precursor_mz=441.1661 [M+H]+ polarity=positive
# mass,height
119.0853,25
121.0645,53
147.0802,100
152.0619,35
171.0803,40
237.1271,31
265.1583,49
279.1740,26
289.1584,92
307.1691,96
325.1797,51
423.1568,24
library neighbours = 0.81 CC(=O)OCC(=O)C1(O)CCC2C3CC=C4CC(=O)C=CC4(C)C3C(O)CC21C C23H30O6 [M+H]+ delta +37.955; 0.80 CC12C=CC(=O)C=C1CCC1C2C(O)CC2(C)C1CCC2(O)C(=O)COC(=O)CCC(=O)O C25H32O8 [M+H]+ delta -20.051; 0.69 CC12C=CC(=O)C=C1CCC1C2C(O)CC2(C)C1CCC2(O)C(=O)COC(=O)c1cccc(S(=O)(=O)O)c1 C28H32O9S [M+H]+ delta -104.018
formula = C21H29O8P
precursor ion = C21H30O8P+
class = Pregnane steroids
groups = ketone, alcohol, phosphate, steroid-type tetracycle
smiles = O(CC(=O)C1(O)CCC2C3CCC4=CC(=O)C=CC4(C)C3C(O)CC21C)P(=O)(O)O
name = Prednisolone phosphate
instrument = Orbitrap ID-X, MSn scans merged into one pseudo-MS2
collision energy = stepped or merged NCE 15/20/40/60
